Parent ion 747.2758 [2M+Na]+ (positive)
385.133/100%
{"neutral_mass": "362.1431", "formula": "C22H19FN2O2", "precursor_ion": "C44H38F2N4NaO4+", "fragments": "385.133 C22H19FN2NaO2+", "instrument": "Bruker timsTOF Pro 2", "collision_energy": "40 eV", "ccs": "272.5"}
